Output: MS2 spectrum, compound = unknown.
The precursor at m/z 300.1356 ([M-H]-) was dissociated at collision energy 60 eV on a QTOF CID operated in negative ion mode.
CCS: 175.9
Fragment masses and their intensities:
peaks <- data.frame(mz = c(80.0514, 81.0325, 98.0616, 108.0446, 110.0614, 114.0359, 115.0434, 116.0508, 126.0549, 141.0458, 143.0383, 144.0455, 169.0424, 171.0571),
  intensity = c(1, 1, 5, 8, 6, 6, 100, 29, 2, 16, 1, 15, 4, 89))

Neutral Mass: 301.1426
Precursor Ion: C16H18N3O3-
Fragments: 171.0571 C10H7N2O-; 144.0455 C9H6NO-; 141.0458 C9H5N2-; 116.0508 C8H6N-; 115.0434 C8H5N-
Formula: C16H19N3O3
Rdbe: 9
Groups: amide, benzene ring, indole
Smiles: NC(=O)C1(CNC(=O)c2ccc3cc[nH]c3c2)CCOCC1
